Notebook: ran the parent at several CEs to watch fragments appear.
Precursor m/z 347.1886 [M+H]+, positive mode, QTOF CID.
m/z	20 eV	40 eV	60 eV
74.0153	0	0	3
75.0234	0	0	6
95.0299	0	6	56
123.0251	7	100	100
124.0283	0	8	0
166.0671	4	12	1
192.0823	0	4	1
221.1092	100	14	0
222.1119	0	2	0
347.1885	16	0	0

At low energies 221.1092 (C12H14FN2O+) dominates the spectrum; 123.0251 (C7H4FO+) does so at high energies.
{"fragments": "221.1092 C12H14FN2O+; 166.0671 C9H9FNO+; 123.0251 C7H4FO+; 95.0299 C6H4F+", "formula": "C18H23FN4O2", "smiles": "CC(C)(C)c1nc(CN2CCN(C(=O)c3ccc(F)cc3)CC2)no1"}
